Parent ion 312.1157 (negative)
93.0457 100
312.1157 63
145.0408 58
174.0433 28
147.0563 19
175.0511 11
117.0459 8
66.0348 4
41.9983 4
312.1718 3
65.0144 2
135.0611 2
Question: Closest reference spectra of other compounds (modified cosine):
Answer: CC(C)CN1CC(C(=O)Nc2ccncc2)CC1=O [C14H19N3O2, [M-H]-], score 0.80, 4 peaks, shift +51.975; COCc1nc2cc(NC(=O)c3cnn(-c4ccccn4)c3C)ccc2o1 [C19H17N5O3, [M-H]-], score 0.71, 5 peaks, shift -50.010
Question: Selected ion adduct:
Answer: [M-H]-
Question: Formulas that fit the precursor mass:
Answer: C9H18ClF2N7O (+0.1 ppm), C17H16FN3O2 (+1.0 ppm), C14H17F2N3O3 (-2.6 ppm), C15H21FNO3P (-4.3 ppm); 19 CHNOPSFCl formulas within 5 ppm
Question: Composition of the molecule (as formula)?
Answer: C17H16FN3O2
Question: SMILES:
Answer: CN1C(=O)CC(C(=O)Nc2ccncc2)C1c1ccc(F)cc1
Question: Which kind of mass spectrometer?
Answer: Orbitrap ID-X, MSn scans merged into one pseudo-MS2
Question: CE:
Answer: merged NCE 20/40/45/60
